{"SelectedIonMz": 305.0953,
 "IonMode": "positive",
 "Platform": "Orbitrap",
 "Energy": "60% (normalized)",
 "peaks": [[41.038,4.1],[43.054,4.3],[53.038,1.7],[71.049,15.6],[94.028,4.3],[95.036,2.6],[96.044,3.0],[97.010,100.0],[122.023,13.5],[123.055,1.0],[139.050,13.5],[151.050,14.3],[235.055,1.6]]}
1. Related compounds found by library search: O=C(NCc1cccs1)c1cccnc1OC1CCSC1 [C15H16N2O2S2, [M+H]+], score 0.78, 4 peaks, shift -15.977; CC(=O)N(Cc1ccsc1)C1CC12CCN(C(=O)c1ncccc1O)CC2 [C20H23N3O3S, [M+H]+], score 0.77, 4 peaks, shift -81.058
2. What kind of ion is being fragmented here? [M+H]+
3. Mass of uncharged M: 304.0882
4. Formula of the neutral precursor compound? C15H16N2O3S
5. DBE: 9
6. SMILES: O=C(NCc1cccs1)c1ccnc(OC2CCOC2)c1
